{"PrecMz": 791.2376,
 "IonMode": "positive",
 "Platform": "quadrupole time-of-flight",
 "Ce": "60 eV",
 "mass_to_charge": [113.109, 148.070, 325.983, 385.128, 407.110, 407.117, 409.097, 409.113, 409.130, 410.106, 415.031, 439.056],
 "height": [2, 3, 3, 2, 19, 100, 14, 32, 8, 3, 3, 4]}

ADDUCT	[2M+Na]+
FORMULA	C18H22ClFN2O4
PRECURSOR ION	C36H44Cl2F2N4NaO8+
SMILES	CC1(C(=O)O)CCN(C(=O)NC2CCOC2c2ccc(Cl)c(F)c2)CC1
